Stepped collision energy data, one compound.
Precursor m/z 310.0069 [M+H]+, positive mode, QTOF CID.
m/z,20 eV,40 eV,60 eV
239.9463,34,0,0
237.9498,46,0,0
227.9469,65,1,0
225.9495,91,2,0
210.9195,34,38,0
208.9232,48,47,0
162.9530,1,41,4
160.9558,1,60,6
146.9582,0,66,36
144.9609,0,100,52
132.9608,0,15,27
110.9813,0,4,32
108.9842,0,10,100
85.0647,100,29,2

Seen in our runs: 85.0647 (C5H9O+) tops the low-energy scan, 108.9842 (C6H2Cl+) tops the high-energy scan.
What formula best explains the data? C11H13Cl2NO3S. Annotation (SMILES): O=S(=O)(NCC1CCCO1)c1c(Cl)cccc1Cl.
